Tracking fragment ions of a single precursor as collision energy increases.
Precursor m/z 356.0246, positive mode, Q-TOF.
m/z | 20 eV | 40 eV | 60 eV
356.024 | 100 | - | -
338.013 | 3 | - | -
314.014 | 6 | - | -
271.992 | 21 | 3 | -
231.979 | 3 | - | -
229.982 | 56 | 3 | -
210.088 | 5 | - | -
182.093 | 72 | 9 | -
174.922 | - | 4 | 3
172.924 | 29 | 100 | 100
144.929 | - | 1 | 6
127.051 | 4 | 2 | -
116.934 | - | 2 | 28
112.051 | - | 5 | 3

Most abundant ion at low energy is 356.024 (C13H15BrN3O4+); at high energy it is 172.924 (C5H2BrO2+).
1. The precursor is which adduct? [M+H]+
2. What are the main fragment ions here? 271.992 C10H11BrNO3+; 229.982 C8H9BrNO2+; 182.093 C8H12N3O2+; 172.924 C5H2BrO2+; 116.934 C3H2Br+
3. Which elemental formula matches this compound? C13H14BrN3O4
4. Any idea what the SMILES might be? Cc1nnc(C2CN(C(=O)c3ccc(Br)o3)CC(C)O2)o1
